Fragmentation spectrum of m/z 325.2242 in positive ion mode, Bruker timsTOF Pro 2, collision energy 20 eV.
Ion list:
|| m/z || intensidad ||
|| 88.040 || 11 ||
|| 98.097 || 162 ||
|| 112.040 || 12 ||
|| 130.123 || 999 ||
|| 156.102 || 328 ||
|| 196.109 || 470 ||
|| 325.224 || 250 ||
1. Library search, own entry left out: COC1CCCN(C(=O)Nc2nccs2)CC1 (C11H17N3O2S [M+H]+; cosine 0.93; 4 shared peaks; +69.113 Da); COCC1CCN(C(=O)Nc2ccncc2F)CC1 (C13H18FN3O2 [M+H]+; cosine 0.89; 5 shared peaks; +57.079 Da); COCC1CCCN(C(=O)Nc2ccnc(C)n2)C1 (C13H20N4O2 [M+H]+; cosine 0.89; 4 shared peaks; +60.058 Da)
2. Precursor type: [M+H]+
3. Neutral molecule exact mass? 324.2161
4. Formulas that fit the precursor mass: C16H28N4O3 (+2.4 ppm), C14H30F2N4S (+3.1 ppm), C10H29N8O2P (+5.6 ppm), C16H31ClF2N2 (+7.8 ppm), C21H28N2O (-10.0 ppm); 17 CHNOPSFCl formulas within 10 ppm
5. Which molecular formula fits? C16H28N4O3
6. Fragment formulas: 196.109 C9H14N3O2+; 156.102 C8H14NO2+; 130.123 C7H16NO+; 98.097 C6H12N+
7. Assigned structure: COC1CN(C(=O)NCCCc2nc(C(C)C)no2)CCC1C
